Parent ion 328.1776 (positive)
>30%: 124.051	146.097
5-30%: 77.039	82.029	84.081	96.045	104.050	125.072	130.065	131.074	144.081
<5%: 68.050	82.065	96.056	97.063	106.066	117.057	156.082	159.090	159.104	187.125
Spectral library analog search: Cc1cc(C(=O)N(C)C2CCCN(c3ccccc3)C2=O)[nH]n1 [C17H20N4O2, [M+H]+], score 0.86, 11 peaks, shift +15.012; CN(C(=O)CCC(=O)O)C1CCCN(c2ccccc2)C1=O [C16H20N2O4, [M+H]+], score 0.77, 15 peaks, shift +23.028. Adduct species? [M+H]+. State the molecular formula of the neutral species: C17H21N5O2. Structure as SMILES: CN(C(=O)Cc1cnnn1C)C1CCCN(c2ccccc2)C1=O. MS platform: Bruker timsTOF Pro 2. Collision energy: 60 eV. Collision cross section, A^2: 177.9.
